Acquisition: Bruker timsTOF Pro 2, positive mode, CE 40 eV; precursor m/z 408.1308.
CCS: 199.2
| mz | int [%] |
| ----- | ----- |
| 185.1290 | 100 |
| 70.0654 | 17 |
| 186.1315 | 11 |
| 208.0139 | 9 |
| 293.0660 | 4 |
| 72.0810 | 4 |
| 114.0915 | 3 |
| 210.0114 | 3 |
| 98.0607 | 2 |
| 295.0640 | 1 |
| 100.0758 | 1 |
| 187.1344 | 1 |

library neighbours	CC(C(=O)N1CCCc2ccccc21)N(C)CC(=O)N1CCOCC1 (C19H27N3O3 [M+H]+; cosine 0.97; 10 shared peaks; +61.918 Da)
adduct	[M+H]+
candidate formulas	C17H21ClF3N3O3 (+2.9 ppm), C15H15F2N9O3 (-7.5 ppm), C11H24F2N5O5PS (+7.7 ppm); 162 CHNOPSFCl formulas within 10 ppm
formula	C17H21ClF3N3O3
fragments	293.0660 C12H13ClF3N2O+; 185.1290 C9H17N2O2+; 114.0915 C6H12NO+; 72.0810 C4H10N+; 70.0654 C4H8N+
name	N-[4-chloro-3-(trifluoromethyl)phenyl]-2-{methyl[2-(morpholin-4-yl)-2-oxoethyl]amino}propanamide
smiles	CC(C(=O)Nc1ccc(Cl)c(C(F)(F)F)c1)N(C)CC(=O)N1CCOCC1
